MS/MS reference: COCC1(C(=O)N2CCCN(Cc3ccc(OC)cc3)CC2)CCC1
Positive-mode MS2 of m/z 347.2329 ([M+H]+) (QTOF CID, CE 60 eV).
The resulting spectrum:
Big peaks: 121.0654 [C8H9O+] | Mid-size peaks: 77.0396 [C6H5+] / 91.0548 [C7H7+] / 78.0473 [C6H6+] | Small peaks: 106.0418 [C7H6O+]
